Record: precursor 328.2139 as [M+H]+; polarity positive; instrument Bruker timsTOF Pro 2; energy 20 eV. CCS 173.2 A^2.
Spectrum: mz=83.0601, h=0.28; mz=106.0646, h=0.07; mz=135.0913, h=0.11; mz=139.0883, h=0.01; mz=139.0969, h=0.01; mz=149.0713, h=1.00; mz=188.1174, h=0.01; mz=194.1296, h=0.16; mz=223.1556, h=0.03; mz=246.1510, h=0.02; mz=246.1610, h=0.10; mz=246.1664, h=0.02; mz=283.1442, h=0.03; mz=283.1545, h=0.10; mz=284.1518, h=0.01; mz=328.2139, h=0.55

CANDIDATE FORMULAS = C18H25N5O (+2.2 ppm), C14H30FNO6 (+2.8 ppm), C17H30ClN3O (-3.4 ppm), C15H29N5OS (-8.1 ppm); 17 CHNOPSFCl formulas within 10 ppm
FORMULA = C18H25N5O
FRAGMENTS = 194.1296 C10H16N3O+, 149.0713 C8H9N2O+, 83.0601 C4H7N2+
SMILES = CCN1C(=O)CC(CNCc2cccnc2C)C1c1nccn1C
